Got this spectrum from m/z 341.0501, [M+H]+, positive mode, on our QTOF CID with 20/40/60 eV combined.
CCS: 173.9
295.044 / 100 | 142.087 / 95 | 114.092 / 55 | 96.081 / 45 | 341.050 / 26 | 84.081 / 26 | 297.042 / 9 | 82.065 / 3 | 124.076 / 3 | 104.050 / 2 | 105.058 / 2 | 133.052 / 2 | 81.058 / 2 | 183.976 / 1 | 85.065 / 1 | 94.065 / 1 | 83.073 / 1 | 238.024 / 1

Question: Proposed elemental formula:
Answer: C14H17BrN2O3
Question: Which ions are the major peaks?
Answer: 295.044 C13H16BrN2O+; 142.087 C7H12NO2+; 114.092 C6H12NO+
Question: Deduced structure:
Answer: CC1(C(=O)O)CCCN1CC(=O)Nc1ccc(Br)cc1
